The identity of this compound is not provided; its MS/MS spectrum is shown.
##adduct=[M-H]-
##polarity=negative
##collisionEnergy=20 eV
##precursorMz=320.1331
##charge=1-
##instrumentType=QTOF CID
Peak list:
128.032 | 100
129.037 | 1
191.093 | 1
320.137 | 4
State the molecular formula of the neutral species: C15H17F2N5O
Which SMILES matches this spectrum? CCc1nc2n(n1)CCCC2NC(=O)Nc1cccc(F)c1F
